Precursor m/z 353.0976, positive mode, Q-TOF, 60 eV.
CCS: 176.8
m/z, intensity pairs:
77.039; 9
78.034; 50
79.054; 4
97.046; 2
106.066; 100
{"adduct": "[M+H]+", "neutral_mass": "352.0893", "diagnostic_ions": "77.039 = phenyl", "formula": "C16H17FN2O4S", "groups": "carboxylic acid; sulfonamide; benzene ring; pyridine; aryl fluoride", "smiles": "Cc1cc(C(=O)O)c(F)c(S(=O)(=O)N(C)C(C)c2ccccn2)c1"}
